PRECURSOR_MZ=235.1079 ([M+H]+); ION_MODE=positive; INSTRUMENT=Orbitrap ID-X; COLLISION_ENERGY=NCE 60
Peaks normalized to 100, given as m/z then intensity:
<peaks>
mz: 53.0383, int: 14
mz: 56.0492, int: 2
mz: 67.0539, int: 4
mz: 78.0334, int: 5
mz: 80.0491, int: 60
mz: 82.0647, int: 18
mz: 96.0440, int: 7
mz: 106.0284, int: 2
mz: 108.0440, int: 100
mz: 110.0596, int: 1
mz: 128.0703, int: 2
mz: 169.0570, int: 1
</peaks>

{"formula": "C12H14N2O3", "smiles": "c1ncccc1C(=O)N1CCC(C(=O)O)CC1"}
